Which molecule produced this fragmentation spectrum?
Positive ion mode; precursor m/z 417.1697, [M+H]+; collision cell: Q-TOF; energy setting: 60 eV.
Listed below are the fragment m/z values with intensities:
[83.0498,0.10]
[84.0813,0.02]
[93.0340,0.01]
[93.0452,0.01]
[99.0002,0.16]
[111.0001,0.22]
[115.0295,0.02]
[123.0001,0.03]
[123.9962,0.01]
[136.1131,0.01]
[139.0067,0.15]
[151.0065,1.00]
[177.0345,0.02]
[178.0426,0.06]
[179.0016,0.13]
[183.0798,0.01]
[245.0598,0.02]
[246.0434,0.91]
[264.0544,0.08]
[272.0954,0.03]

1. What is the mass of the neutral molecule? 416.1615
2. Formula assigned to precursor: C21H26ClN4O3+
3. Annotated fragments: 246.0434 C12H9ClN3O+; 111.0001 C6H4Cl+; 83.0498 C5H7O+
4. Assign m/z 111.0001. C6H4Cl+
5. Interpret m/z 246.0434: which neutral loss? C9H17NO2
6. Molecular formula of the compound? C21H25ClN4O3
7. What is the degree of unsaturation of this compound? 11
8. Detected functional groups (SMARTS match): amide; benzene ring; morpholine; aryl chloride
9. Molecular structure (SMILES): CC1(C)CN(C(=O)c2nc(C3CC3)n(-c3ccccc3Cl)n2)CC2(CCOC2)O1
